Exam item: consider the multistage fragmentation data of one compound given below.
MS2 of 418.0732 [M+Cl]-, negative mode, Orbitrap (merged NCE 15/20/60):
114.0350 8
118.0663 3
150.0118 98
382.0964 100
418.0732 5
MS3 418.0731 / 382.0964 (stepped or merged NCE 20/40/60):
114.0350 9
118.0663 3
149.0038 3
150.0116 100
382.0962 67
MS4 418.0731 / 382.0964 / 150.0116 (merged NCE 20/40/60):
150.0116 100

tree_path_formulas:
C20H18Cl2N3O3-, minus ClH gives C20H17ClN3O3-, minus C12H12N2O3 gives C8H5ClN-
Neutral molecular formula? C20H18ClN3O3
Connectivity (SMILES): CC(NC(=O)c1cc2cc(Cl)ccc2[nH]1)c1cccc(N2CCOC2=O)c1
